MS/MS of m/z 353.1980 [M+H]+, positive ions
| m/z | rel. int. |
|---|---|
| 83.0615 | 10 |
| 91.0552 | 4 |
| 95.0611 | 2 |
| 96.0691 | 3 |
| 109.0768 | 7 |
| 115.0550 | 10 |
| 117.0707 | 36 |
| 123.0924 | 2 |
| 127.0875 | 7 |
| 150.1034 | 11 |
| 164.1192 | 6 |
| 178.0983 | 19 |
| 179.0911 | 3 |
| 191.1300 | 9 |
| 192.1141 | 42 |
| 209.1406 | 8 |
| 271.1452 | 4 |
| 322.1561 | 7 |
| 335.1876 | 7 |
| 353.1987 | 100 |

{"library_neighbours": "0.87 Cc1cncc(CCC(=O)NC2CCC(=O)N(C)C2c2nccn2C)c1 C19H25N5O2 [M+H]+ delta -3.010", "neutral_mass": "352.1899", "formula": "C20H24N4O2", "smiles": "CN1C(=O)CCC(NC(=O)C2Cc3ccccc3C2)C1c1nccn1C", "instrument": "Bruker timsTOF Pro 2", "collision_energy": "stepped 20/40/60 eV", "ccs": "183.2"}
